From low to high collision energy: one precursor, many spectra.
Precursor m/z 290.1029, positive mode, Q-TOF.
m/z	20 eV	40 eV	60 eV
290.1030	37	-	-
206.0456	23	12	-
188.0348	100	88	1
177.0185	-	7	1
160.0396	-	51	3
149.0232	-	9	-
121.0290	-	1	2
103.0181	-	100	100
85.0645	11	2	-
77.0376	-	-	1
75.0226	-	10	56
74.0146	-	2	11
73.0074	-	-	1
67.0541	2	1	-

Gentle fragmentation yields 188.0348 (C10H6NO3+) as the main ion, while stronger fragmentation makes 103.0181 (C7H3O+) the main ion.
1. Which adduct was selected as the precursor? [M+H]+
2. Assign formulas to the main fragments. 206.0456 C10H8NO4+; 188.0348 C10H6NO3+; 160.0396 C9H6NO2+; 103.0181 C7H3O+; 85.0645 C5H9O+; 75.0226 C6H3+; 74.0146 C6H2+
3. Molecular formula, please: C15H15NO5
4. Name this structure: (3-methyloxetan-3-yl)methyl 2-methyl-1,3-dioxo-2,3-dihydro-1H-isoindole-5-carboxylate
5. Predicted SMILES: CN1C(=O)c2ccc(C(=O)OCC3(C)COC3)cc2C1=O
